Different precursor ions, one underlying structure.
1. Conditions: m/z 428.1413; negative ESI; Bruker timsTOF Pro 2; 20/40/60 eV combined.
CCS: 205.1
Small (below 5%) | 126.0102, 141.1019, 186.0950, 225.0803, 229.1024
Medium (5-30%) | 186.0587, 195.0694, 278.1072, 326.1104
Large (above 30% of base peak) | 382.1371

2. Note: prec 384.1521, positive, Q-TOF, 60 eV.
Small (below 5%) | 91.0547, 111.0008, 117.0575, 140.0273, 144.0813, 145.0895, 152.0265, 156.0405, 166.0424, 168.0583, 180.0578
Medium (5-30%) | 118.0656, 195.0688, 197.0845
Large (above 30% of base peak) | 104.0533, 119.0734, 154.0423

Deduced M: 383.1431 from 428.1413 as [M+HCOO]-; 383.1448 from 384.1521 as [M+H]+.
formula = C18H26ClN3O2S
fragments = from the [M+HCOO]- precursor, 382.1371 C18H25ClN3O2S-; 326.1104 C15H21ClN3OS-; 278.1072 C14H17ClN3O-; 195.0694 C10H12ClN2-; 186.0587 C8H12NO2S-
name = N-{1-[4-(3-chlorophenyl)piperazin-1-yl]-4-(methylsulfanyl)-1-oxobutan-2-yl}propanamide
smiles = CCC(=O)NC(CCSC)C(=O)N1CCN(c2cccc(Cl)c2)CC1
